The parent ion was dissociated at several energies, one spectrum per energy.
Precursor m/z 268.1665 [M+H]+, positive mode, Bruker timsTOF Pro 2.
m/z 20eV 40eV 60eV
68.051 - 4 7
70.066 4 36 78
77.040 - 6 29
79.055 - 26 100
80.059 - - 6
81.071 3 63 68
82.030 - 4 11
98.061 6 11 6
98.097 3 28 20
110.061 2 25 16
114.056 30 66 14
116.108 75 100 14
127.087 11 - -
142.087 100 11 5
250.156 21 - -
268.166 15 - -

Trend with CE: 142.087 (C7H12NO2+) dominant early, 79.055 (C6H7+) dominant late.
Identify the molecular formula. C13H21N3O3. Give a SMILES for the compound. Cc1cc(CCNC(=O)N2CCCC2CCO)on1. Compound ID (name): 2-(2-hydroxyethyl)-N-[2-(3-methyl-1,2-oxazol-5-yl)ethyl]pyrrolidine-1-carboxamide.
